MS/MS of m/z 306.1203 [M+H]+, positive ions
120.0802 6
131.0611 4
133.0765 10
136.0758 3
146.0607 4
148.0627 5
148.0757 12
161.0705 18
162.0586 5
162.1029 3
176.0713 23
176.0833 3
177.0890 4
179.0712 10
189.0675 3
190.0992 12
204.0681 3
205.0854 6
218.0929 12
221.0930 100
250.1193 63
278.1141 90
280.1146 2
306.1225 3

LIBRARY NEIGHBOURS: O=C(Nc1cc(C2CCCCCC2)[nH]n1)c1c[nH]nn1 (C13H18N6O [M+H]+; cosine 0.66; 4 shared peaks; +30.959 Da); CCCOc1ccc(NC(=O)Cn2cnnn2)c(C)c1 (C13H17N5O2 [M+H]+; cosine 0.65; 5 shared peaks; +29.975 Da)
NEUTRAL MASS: 305.1124
CANDIDATE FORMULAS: C13H15N5O4 (+2.0 ppm), C13H18ClF2N3O (+7.8 ppm), C8H13F2N9O2 (-9.8 ppm); 36 CHNOPSFCl formulas within 10 ppm
FORMULA: C13H15N5O4
FRAGMENTS: 179.0712 C10H11O3+; 176.0713 C10H10NO2+; 148.0757 C9H10NO+
SMILES: COC(=O)COc1ccc(NC(=O)Cn2cnnn2)c(C)c1
INSTRUMENT: Bruker timsTOF Pro 2
COLLISION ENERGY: 20 eV
CCS: 160.4
